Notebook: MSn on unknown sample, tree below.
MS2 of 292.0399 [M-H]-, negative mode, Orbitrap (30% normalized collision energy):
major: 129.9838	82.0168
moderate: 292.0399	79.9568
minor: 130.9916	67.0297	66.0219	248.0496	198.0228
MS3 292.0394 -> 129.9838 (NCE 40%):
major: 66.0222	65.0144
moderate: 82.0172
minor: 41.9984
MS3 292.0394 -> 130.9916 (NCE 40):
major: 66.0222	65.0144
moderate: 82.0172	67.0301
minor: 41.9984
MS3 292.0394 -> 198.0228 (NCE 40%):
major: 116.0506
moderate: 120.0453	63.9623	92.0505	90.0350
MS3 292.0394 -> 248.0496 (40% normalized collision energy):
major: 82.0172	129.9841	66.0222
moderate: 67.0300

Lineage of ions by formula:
C12H10N3O4S- -(C9H8NO2)-> C3H2N2O2S-
C12H10N3O4S- -(C9H7NO2)-> C3H3N2O2S-
C12H10N3O4S- -(C4H2N2O)-> C8H8NO3S-
C12H10N3O4S- -(CO2)-> C11H10N3O2S-
1. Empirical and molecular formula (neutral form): C12H11N3O4S
2. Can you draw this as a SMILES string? O=C(O)c1ccc2c(c1)CCN2S(=O)(=O)c1cnc[nH]1
